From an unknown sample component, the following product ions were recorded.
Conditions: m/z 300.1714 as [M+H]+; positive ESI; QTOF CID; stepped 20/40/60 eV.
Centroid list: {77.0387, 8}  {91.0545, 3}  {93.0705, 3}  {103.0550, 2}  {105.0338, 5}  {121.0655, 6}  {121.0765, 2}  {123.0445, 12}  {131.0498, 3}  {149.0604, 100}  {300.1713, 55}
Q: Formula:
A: C17H21N3O2
Q: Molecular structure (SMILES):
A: c1cn2c(n1)CCC(CNCc1ccc3c(c1)OCCO3)C2
Q: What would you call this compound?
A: [(2,3-dihydro-1,4-benzodioxin-6-yl)methyl]({5H,6H,7H,8H-imidazo[1,2-a]pyridin-6-yl}methyl)amine
